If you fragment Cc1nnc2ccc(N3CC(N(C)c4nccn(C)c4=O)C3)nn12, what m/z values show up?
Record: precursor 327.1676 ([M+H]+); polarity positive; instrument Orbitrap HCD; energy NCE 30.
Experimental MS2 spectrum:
Intense [over 30%]: 164.082 [C8H10N3O+]; 188.093 [C9H10N5+]
Moderate [5 to 30%]: 178.098 [C9H12N3O+]; 327.167 [C15H19N8O+]
Faint [up to 5%]: 140.082 [C6H10N3O+]; 162.077 [C7H8N5+]; 166.098 [C8H12N3O+]; 270.110
